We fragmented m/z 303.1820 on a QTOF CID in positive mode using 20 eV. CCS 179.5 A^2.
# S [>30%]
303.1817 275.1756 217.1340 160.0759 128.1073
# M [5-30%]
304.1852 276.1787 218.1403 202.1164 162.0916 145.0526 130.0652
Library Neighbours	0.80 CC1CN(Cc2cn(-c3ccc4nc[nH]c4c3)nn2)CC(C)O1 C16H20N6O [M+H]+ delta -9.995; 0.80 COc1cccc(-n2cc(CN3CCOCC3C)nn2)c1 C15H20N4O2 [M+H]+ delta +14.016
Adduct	[M+H]+
Neutral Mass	302.1743
Candidate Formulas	C8H24ClFN8O (+0.5 ppm), C16H22N4O2 (+1.5 ppm), C13H23FN4O3 (-2.3 ppm), C11H22F4N4O (+5.8 ppm), C15H26O6 (+5.9 ppm); 16 CHNOPSFCl formulas within 10 ppm
Formula	C16H22N4O2
Precursor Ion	C16H23N4O2+
Fragments	128.1073 C7H14NO+
Groups	methoxy, tertiary amine, benzene ring, morpholine
Smiles	COc1cccc(-n2cc(CN3CC(C)OC(C)C3)nn2)c1
